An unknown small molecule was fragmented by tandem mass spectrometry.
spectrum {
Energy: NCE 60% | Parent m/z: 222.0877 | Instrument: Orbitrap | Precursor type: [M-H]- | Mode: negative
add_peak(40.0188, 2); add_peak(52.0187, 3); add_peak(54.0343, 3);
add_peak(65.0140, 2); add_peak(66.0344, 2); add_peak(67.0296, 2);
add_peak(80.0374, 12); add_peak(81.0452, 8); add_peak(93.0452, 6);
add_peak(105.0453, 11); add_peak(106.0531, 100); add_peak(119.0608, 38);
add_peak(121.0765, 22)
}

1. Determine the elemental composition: C10H13N3O3
2. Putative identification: 1-methyl-2-(1-methyl-1H-pyrazol-5-yl)-5-oxopyrrolidine-3-carboxylic acid
3. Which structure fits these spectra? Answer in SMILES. CN1C(=O)CC(C(=O)O)C1c1ccnn1C
